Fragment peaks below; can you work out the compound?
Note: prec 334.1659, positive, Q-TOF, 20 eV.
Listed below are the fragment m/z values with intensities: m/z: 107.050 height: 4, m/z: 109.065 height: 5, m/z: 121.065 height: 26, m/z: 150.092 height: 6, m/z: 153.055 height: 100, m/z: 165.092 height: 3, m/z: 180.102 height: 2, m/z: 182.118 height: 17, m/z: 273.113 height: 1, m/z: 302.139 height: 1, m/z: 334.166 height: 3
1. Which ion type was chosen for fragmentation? [M+H]+
2. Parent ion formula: C18H24NO5+
3. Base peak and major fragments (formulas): 182.118 C10H16NO2+; 165.092 C10H13O2+; 153.055 C8H9O3+; 150.092 C9H12NO+; 121.065 C8H9O+; 109.065 C7H9O+; 107.050 C7H7O+
4. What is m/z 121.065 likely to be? C8H9O+
5. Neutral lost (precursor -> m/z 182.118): C8H8O3
6. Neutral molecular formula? C18H23NO5
7. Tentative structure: COCc1ccc(C2CCCN2C(C)c2cc(C)c(C(=O)O)o2)o1
8. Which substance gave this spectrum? 5-(1-{2-[5-(methoxymethyl)furan-2-yl]pyrrolidin-1-yl}ethyl)-3-methylfuran-2-carboxylic acid
